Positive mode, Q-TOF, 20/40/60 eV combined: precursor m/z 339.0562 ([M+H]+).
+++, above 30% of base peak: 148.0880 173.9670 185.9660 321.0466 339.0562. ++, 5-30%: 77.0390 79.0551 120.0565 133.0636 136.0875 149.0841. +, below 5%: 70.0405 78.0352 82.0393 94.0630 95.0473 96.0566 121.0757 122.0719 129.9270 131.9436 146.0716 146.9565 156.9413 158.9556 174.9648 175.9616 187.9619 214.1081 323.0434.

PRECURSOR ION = C12H16BrN6O+
FRAGMENTS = 321.0466 C12H14BrN6+; 185.9660 C5H5BrN3+; 173.9670 C4H5BrN3+; 148.0880 C8H10N3+; 120.0565 C6H6N3+
NEUTRAL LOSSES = H2O (water) to 321.0466
FORMULA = C12H15BrN6O
SMILES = N(CC1CC(c2nnc[nH]2)CC1O)c1ncncc1Br
